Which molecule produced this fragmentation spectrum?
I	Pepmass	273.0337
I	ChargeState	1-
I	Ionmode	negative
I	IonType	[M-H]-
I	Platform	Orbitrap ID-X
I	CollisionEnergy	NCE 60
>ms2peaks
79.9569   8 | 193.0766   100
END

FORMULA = C13H10N2O3S
SMILES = O=S(=O)(O)c1ccc2nc(-c3ccccc3)[nH]c2c1
NAME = Ensulizole
